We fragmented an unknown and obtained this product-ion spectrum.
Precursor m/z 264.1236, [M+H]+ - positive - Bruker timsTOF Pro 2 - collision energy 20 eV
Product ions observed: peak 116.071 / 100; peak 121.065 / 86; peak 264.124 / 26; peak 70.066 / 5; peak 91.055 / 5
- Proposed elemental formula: C14H17NO4
- Key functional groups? carboxylic acid, amide, methoxy, benzene ring, pyrrolidine
- Deduced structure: C(=O)(Cc1ccccc1OC)N1CCCC1C(=O)O
